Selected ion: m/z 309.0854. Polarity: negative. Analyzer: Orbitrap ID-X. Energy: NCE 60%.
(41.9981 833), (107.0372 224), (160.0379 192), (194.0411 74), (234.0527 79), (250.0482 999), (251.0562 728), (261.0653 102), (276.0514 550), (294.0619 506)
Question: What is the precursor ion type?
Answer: [M-H]-
Question: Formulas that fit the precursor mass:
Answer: C15H13F3N2O2 (-0.8 ppm), C18H12F2N2O (+2.9 ppm), C7H16Cl2N10 (-3.1 ppm), C10H16F6N2S (-3.7 ppm); 31 CHNOPSFCl formulas within 5 ppm
Question: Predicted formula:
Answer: C15H13F3N2O2
Question: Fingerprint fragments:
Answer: 41.9981 = cyanate
Question: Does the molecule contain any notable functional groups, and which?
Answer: amide, methoxy, aniline nitrogen, benzene ring, trifluoromethyl
Question: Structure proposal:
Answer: COc1ccc(Nc2cccc(C(F)(F)F)c2)c(C(N)=O)c1
